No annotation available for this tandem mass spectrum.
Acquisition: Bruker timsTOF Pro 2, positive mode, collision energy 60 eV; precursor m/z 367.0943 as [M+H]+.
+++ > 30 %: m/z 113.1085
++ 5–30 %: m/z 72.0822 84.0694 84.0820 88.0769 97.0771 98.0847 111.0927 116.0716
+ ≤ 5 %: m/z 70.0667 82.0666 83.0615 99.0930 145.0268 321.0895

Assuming [M+H]+, subtracting the adduct gives 367.0943 - 1.0073 = 366.0870 Da for the neutral.
Mass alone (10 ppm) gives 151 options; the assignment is C14H17F3N2O4S, error +2.5 ppm, RDBE 6.
Consistent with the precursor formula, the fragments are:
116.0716 C5H10NO2+, loss of C9H8F3NO2S
113.1085 C6H13N2+, loss of C8H5F3O4S
111.0927 C6H11N2+, loss of C8H7F3O4S
98.0847 C5H10N2+, loss of C9H8F3O4S
97.0771 C5H9N2+, loss of C9H9F3O4S
88.0769 C4H10NO+, loss of C10H8F3NO3S
84.0820 C5H10N+, loss of C9H8F3NO4S
84.0694 C4H8N2+, loss of C10H10F3O4S
72.0822 C4H10N+, loss of C10H8F3NO4S
Structure: CC(C(=O)O)N1CCN(S(=O)(=O)c2cccc(C(F)(F)F)c2)CC1 (C14H17F3N2O4S).
